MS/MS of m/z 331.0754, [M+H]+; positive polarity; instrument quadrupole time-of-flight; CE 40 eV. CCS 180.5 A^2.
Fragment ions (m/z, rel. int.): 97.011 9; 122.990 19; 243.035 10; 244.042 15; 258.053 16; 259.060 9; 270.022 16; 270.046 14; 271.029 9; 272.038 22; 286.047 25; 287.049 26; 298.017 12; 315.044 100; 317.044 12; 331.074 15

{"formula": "C16H14N2O4S", "name": "5-[2-(3,4-dimethoxyphenyl)-1,3-thiazol-4-yl]furan-3-carboxamide", "smiles": "COc1ccc(-c2nc(-c3cc(C(N)=O)co3)cs2)cc1OC"}
